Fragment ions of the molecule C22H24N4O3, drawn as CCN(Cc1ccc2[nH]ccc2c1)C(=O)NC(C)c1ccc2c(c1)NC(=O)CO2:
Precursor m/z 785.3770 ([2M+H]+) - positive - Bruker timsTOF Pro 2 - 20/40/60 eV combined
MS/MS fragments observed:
101.0711; 5 | 130.0661; 25 | 162.0564; 3 | 176.0714; 25 | 218.1273; 6 | 276.1346; 7 | 393.1926; 100
Ion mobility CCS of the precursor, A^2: 258.7
